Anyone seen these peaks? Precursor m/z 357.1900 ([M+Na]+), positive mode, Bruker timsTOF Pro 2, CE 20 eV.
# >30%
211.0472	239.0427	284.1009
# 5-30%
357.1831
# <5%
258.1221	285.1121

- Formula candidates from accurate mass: C17H26N4O3 (+0.9 ppm), C17H34O2S2 (+2.3 ppm), C11H27N8O2P (+4.0 ppm), C16H30O7 (+4.9 ppm), C17H29ClF2N2 (+6.1 ppm); 20 CHNOPSFCl formulas within 10 ppm
- So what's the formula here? C17H26N4O3
- Assign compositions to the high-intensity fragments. 284.1009 C13H15N3NaO3+; 239.0427 C11H8N2NaO3+; 211.0472 C10H8N2NaO2+
- What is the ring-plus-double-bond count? 7
- List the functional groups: amide, imide, secondary amine, urea, benzene ring
- Proposed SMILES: CC(C)CNC(=O)NC(=O)CNC(C(=O)N(C)C)c1ccccc1
